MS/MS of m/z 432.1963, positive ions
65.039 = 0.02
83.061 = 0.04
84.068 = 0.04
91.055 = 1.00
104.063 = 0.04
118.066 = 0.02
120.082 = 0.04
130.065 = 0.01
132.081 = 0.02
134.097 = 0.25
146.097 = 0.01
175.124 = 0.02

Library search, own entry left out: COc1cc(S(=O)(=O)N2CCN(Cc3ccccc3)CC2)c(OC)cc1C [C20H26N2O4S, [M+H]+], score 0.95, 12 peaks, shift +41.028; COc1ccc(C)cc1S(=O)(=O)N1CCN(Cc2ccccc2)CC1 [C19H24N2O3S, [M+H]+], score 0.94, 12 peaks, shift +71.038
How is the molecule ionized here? [M+H]+
Possible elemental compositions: C22H29N3O4S (+2.7 ppm), C21H28F3NO5 (-6.8 ppm), C15H34N3O7PS (+8.2 ppm), C20H28F3N3O2S (+8.3 ppm); 133 CHNOPSFCl formulas within 10 ppm
Which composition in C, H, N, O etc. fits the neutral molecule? C22H29N3O4S
Major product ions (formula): 134.097 C9H12N+; 120.082 C8H10N+; 104.063 C8H8+; 91.055 C7H7+; 84.068 C4H8N2+; 83.061 C4H7N2+
Which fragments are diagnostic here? 91.055 = benzyl/tropylium
What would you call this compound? N-(2-{3-[(4-benzylpiperazin-1-yl)sulfonyl]-4-methoxyphenyl}ethyl)acetamide
Enter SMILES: COc1ccc(CCNC(C)=O)cc1S(=O)(=O)N1CCN(Cc2ccccc2)CC1
Instrument: Bruker timsTOF Pro 2
Collision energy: 60 eV
CCS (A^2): 195.1
